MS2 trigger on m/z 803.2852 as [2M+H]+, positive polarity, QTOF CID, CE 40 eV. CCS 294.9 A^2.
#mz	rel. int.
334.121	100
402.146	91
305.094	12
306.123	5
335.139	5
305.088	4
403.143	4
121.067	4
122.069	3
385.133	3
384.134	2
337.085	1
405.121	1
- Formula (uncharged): C23H19N3O4
- Equivalents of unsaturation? 16
- Proposed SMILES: COc1cccc(C2c3c(-c4ccccc4O)n[nH]c3C(=O)N2Cc2ccco2)c1
- Name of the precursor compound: 5-[(furan-2-yl)methyl]-3-(2-hydroxyphenyl)-4-(3-methoxyphenyl)-1H,4H,5H,6H-pyrrolo[3,4-c]pyrazol-6-one
